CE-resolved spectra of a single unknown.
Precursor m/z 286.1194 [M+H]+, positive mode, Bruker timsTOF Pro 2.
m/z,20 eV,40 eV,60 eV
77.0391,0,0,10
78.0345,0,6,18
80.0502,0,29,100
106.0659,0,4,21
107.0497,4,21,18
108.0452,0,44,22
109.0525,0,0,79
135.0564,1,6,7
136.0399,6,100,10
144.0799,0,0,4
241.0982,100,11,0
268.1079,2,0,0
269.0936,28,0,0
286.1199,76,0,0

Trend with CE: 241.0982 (C14H13N2O2+) dominant early, 80.0502 (C5H6N+) dominant late.
1. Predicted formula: C15H15N3O3
2. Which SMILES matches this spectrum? Cn1ccc(C(=O)Nc2ccc(CC(N)=O)cc2)cc1=O
3. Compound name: N-[4-(carbamoylmethyl)phenyl]-1-methyl-2-oxo-1,2-dihydropyridine-4-carboxamide
